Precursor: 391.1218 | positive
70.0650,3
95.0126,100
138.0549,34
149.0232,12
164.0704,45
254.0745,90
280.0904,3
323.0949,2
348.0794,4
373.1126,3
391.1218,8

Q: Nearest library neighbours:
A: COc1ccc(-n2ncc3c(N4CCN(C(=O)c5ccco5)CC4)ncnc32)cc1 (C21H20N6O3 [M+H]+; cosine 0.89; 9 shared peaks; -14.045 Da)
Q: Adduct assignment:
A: [M+H]+
Q: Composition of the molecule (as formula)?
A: C21H18N4O2S
Q: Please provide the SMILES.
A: O=C(c1ccco1)N1CCN(c2ncnc3scc(-c4ccccc4)c23)CC1
Q: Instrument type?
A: Orbitrap ID-X
Q: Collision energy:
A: 45% (normalized)
